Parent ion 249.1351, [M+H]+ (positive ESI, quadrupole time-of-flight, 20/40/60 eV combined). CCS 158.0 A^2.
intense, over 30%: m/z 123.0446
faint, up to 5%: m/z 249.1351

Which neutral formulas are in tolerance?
C12H16N4O2 (+2.0 ppm), C9H17FN4O3 (-2.6 ppm), C11H20O6 (+7.4 ppm); 8 CHNOPSFCl formulas within 10 ppm
Anyone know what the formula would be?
C12H16N4O2
Fragmentation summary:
123.0446 C7H7O2+
Please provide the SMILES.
CCn1ncnc1CNC(=O)c1c(C)coc1C
